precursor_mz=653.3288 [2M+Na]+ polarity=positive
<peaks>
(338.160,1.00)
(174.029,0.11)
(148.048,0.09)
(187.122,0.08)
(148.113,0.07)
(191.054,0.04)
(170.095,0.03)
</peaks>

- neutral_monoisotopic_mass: 315.1695
- Neutral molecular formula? C16H21N5O2
- Substructure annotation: aniline nitrogen, urea, benzene ring
- In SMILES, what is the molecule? CCCNc1ccc(CNC(=O)Nc2nccn(C)c2=O)cc1
- Instrument: Bruker timsTOF Pro 2
- Energy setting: 20/40/60 eV combined
- CCS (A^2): 255.4
